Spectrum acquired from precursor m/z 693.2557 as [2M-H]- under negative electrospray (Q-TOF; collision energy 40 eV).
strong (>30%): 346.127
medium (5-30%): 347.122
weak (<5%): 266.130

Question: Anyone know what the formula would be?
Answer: C17H21N3O3S
Question: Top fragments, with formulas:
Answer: 266.130 C16H16N3O-
Question: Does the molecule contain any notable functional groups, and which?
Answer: amide, sulfone, benzene ring, pyrazole
Question: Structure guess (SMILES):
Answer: CS(=O)(=O)C1CCCC(NC(=O)c2c[nH]nc2-c2ccccc2)C1
Question: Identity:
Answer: N-(3-methanesulfonylcyclohexyl)-3-phenyl-1H-pyrazole-4-carboxamide
